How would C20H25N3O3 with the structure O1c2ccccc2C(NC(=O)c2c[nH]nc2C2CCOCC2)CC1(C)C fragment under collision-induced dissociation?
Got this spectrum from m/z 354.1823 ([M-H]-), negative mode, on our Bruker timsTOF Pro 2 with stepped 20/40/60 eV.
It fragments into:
* 93.0356 -> 15
* 118.0301 -> 23
* 120.0457 -> 54
* 121.0772 -> 12
* 133.0777 -> 4
* 151.0876 -> 14
* 298.1199 -> 5
* 354.1830 -> 100
